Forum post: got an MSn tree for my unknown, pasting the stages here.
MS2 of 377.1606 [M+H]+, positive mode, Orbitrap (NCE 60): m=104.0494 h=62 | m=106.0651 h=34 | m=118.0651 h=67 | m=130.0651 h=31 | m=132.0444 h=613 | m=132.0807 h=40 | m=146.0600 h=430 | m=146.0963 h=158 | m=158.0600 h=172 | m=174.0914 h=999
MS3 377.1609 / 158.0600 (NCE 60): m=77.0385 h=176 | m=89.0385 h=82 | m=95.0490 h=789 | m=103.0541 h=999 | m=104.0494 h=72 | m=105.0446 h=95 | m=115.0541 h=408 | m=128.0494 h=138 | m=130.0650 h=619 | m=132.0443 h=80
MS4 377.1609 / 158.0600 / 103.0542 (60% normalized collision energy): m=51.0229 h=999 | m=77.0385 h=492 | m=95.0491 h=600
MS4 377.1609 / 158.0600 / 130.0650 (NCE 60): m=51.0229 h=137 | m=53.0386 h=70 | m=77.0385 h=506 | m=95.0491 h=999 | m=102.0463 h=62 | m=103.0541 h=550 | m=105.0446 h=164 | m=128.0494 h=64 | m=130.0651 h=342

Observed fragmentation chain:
C21H21N4O3+, minus C11H13N3O2 gives C10H8NO+, minus C2HNO gives C8H7+
C21H21N4O3+, minus C11H13N3O2 gives C10H8NO+, minus CO gives C9H8N+
{"formula": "C21H20N4O3", "smiles": "O=C(CCC1Cc2ccccc2NC1=O)Nc1c(-c2ccccc2)[nH][nH]c1=O"}
